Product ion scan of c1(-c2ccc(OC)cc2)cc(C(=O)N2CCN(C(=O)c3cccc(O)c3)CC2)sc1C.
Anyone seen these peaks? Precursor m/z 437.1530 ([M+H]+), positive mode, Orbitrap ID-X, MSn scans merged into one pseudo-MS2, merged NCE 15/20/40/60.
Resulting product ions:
231.0474 [999] (C13H11O2S+)
159.0803 [377] (C11H11O+)
146.0725 [212] (C10H10O+)
115.0541 [181]
131.0490 [159] (C9H7O+)
103.0541 [119]
116.0619 [112]
188.0290 [98] (C11H8OS+)
